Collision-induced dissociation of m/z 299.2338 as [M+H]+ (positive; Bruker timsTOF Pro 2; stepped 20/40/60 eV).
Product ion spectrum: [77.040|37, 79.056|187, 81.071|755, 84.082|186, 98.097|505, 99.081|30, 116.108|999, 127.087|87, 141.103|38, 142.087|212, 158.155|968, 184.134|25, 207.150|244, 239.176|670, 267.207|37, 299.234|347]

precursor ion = C16H31N2O3+
formula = C16H30N2O3
rdbe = 3
smiles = COC1CCC(NC(=O)NC2CCC(OC(C)C)CC2)C1
